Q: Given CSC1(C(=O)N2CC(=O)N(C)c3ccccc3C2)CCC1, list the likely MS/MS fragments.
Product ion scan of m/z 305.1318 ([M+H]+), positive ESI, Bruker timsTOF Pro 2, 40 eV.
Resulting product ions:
120.0812 <1.00> "C8H10N+"; 101.0424 <0.96> "C5H9S+"; 73.0112 <0.38> "C3H5S+"; 91.0544 <0.09> "C7H7+"; 160.0756 <0.02> "C10H10NO+"; 177.1020 <0.02> "C10H13N2O+"; 132.0812 <0.02> "C9H10N+"
CCS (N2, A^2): 166.5
